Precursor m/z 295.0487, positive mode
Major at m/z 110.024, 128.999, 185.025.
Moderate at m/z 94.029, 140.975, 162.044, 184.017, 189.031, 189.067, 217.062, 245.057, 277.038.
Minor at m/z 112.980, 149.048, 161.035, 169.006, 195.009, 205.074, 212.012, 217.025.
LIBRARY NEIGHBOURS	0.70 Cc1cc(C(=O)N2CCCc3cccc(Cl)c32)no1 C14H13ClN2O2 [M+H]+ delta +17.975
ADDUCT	[M+H]+
NEUTRAL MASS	294.0407
CANDIDATE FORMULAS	C12H11FN4S2 (+1.7 ppm), C13H11ClN2O4 (+2.3 ppm), C9H15ClF3O3P (+5.0 ppm), C14H12ClFN2S (+7.0 ppm); 70 CHNOPSFCl formulas within 10 ppm
FORMULA	C13H11ClN2O4
FRAGMENTS	184.017 C8H7ClNO2+; 128.999 C8HO2+; 110.024 C5H4NO2+
SMILES	Cc1cc(C(=O)Nc2cc3c(cc2Cl)OCCO3)no1
INSTRUMENT	Bruker timsTOF Pro 2
COLLISION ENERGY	40 eV
CCS	161.5
